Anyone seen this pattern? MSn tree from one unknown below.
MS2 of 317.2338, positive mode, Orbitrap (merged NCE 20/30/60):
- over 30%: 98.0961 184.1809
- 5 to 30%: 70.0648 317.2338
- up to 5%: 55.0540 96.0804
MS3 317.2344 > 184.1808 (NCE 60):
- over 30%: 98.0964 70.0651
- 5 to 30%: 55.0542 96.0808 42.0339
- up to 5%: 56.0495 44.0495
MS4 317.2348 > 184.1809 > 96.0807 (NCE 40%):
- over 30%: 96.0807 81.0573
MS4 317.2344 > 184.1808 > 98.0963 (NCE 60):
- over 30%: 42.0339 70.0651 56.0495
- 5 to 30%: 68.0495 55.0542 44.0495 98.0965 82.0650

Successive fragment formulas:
C18H29N4O+ -(C8H7NO)-> C10H22N3+ -(C4H12N2)-> C6H10N+
C18H29N4O+ -(C8H7NO)-> C10H22N3+ -(C4H10N2)-> C6H12N+
- Ion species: [M+H]+
- Assigned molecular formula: C18H28N4O
- Report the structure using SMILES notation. CN1CCCC(N2CCN(C(=O)NCc3ccccc3)CC2)C1
